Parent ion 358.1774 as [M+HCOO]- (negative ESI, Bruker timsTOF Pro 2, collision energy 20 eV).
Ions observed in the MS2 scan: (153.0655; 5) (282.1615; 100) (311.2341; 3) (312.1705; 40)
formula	C18H23N3O2
smiles	Cc1n[nH]c(C)c1C(C)C(=O)N1CC(CO)(c2ccccc2)C1
